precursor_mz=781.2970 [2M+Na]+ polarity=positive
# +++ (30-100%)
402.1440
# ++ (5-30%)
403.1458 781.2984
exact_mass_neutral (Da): 379.1532. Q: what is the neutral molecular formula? C21H21N3O4. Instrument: Bruker timsTOF Pro 2. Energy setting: stepped 20/40/60 eV. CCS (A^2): 271.6.
